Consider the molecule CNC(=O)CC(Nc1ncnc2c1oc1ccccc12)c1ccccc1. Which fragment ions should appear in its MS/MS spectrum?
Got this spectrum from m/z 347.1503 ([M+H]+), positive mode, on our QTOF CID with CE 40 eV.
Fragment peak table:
Peak m/z:
105.070 120.081 132.045 159.056 186.067 212.046 274.098
RelativeIntensity:
0.20 0.04 0.03 0.04 1.00 0.05 0.22
